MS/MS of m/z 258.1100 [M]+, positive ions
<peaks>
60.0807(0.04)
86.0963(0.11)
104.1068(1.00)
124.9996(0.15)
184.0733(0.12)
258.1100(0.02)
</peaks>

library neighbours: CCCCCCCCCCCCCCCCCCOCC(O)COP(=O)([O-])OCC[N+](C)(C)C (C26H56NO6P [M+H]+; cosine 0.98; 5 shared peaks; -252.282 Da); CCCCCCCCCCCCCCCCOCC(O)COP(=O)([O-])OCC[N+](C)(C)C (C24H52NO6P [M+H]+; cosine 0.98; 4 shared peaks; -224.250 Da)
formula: C8H21NO6P+
fragments: 184.0733 C5H15NO4P+; 124.9996 C2H6O4P+; 104.1068 C5H14NO+; 86.0963 C5H12N+; 60.0807 C3H10N+
diagnostic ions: 184.0733 = phosphocholine head group; 104.1068 = choline; 60.0807 = protonated trimethylamine
class: Glycerophospholipids / Glycerophosphocholines
np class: Fatty acids / Glycerophospholipids
smiles: C[N+](C)(C)CCOP(=O)(O)OCC(O)CO
name: Choline Alfoscerate
reported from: Homo sapiens, Caenorhabditis elegans
instrument: Orbitrap ID-X
collision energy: 30% (normalized)
